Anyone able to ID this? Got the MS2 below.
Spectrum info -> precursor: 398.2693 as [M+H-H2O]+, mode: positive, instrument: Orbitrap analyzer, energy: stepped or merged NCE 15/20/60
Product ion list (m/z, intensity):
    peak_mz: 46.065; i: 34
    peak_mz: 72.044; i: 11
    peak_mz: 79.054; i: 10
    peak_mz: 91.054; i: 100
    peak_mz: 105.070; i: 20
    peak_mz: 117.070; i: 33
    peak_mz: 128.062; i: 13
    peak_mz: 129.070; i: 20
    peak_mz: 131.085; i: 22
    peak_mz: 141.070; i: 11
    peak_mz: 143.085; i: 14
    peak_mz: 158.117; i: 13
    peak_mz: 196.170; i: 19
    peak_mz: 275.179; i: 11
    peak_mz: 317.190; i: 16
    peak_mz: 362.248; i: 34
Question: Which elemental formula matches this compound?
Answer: C25H37NO4
Question: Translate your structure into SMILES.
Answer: CCNC(=O)CCCC=CCC1C(O)CC(O)C1C=CC(O)CCc1ccccc1
Question: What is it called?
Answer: Bimatoprost
